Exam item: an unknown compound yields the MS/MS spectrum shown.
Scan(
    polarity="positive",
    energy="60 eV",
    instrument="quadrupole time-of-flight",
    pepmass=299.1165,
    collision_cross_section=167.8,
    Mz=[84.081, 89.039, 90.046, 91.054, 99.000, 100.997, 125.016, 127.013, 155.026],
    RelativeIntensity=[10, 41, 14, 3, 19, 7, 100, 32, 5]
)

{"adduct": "[M+H]+", "formula": "C14H19ClN2O3", "rdbe": "6", "smiles": "COc1cc(Cl)ccc1CNC(=O)N1CCCC(O)C1"}
